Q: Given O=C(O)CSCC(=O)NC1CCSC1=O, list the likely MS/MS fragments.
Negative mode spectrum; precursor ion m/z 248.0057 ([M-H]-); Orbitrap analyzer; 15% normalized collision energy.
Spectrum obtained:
248.0049 46
156.0120 35
112.0223 7
110.0243 52
90.9854 100
46.9956 13
